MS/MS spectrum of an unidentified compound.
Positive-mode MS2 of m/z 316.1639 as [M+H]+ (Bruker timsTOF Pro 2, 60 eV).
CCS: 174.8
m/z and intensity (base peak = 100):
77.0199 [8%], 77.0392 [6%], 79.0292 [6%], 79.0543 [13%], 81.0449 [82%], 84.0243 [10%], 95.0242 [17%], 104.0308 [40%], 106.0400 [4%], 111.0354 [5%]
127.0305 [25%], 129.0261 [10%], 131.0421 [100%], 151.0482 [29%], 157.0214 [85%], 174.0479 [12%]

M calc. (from [M+H]+): 316.1639 - 1.0073 = 315.1566 Da
10 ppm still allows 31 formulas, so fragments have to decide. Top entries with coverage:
C10H18FN9O2 -0.4 ppm, 90%
C15H20F3N3O +2.5 ppm, 100%
C15H23F2N3S -4.6 ppm, 84%
C18H19F2N3 +6.1 ppm, 90%
Peak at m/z 151.0482: consistent with C5H6F3N2+ from C15H20F3N3O, impossible for C18H19F2N3.
Going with C15H20F3N3O here - most fragments fit it, +2.5 ppm off, RDBE 6.
Interpretation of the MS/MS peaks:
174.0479 C6H6F2N3O+, loss of C9H15F
157.0214 C6H3F2N2O+, loss of C9H18FN
151.0482 C5H6F3N2+, loss of C10H15NO
129.0261 C5H3F2N2+, loss of C10H18FNO
111.0354 C5H4FN2+, loss of C10H17F2NO
95.0242 C4H3N2O+, loss of C11H18F3N
81.0449 C4H5N2+, loss of C11H16F3NO
79.0543 C6H7+, loss of C9H14F3N3O
79.0292 C4H3N2+, loss of C11H18F3NO
These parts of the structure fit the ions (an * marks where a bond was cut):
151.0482 *c1ccnn1CC(F)(F)F
95.0242 *C(=O)c1ccnn1*
81.0449 *Cn1nccc1*
79.0292 *Cn1nccc1*
Assigned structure O=C(NCC1(C2CCC2)CCC1)c1ccnn1CC(F)(F)F; molecular formula C15H20F3N3O.
